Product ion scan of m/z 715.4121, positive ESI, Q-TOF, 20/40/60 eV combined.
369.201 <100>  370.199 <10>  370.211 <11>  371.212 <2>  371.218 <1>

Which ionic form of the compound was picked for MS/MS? [2M+Na]+
Write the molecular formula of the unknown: C17H26N6O2
